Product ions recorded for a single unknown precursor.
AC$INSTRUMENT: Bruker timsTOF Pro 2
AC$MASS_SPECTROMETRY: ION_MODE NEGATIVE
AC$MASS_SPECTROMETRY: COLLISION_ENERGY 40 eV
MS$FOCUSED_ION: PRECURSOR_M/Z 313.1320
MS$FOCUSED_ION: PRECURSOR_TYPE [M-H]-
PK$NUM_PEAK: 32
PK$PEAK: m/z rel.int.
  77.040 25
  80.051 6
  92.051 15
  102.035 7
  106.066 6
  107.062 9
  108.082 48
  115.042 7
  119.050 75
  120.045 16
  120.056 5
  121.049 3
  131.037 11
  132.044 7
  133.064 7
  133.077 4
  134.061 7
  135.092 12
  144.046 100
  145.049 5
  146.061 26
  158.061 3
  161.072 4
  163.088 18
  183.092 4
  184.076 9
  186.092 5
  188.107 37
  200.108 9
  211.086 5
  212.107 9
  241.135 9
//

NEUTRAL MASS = 314.1379
PRECURSOR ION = C16H17N4O3-
FRAGMENTS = 188.107 C12H14NO-, 146.061 C9H8NO-, 144.046 C9H6NO-, 135.092 C8H11N2-, 120.045 C7H6NO-, 108.082 C7H10N-, 92.051 C6H6N-, 77.040 C6H5-
FORMULA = C16H18N4O3
RDBE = 10
GROUPS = carboxylic acid, amide, benzene ring, piperidine
SMILES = O=C(O)c1ccc(C(=O)N2CCCC(Cn3ccnn3)C2)cc1
